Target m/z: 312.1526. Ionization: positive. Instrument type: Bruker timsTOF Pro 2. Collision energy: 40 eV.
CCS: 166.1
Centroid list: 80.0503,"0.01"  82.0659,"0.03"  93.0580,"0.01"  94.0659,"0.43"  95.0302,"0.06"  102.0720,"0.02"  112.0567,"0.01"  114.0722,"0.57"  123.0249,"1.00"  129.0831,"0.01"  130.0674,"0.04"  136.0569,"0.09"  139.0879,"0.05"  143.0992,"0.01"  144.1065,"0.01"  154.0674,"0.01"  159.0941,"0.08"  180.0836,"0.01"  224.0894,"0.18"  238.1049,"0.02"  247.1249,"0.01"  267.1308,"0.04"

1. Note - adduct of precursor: [M+H]+
2. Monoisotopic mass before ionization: 311.1445
3. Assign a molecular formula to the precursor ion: C15H20F2N3O2+
4. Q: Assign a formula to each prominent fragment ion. 267.1308 C14H17F2N2O+, 224.0894 C12H12F2NO+, 159.0941 C7H12FN2O+, 130.0674 C6H9FNO+, 114.0722 C6H9FN+, 82.0659 C5H8N+
5. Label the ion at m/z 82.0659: C5H8N+
6. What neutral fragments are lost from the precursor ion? CH3NO (formamide (or NH3 + CO)) to 267.1308
7. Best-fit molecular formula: C15H19F2N3O2
8. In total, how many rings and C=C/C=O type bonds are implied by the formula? 7
9. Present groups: amide; tertiary amine; benzene ring; pyrrolidine; aryl fluoride
10. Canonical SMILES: C1(CN(C)C(=O)c2ccccc2F)CC(F)CN1CC(N)=O
